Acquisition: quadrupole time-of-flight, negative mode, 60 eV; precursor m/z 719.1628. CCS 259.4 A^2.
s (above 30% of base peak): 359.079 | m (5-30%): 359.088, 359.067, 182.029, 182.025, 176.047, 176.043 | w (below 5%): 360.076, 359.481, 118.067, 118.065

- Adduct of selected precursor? [2M-H]-
- Formula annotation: C14H15F3N4O2S
- Molecular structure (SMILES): CC(c1ccc(S(N)(=O)=O)cc1)N(C)c1nccc(C(F)(F)F)n1
- Compound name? 4-(1-{methyl[4-(trifluoromethyl)pyrimidin-2-yl]amino}ethyl)benzene-1-sulfonamide
